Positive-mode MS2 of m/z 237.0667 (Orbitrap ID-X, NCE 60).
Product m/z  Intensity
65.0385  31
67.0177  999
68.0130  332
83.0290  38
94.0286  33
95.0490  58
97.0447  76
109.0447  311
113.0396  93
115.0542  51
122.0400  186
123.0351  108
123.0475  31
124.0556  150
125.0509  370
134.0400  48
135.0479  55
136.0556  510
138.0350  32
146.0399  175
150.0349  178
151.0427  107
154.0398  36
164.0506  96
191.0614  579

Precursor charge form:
[M+H]+
What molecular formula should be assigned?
C11H9FN2O3
What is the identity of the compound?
2-[1-(4-fluorophenyl)-5-oxo-2,5-dihydro-1H-pyrazol-3-yl]acetic acid
Identify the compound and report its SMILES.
O=C(O)Cc1cc(=O)n(-c2ccc(F)cc2)[nH]1
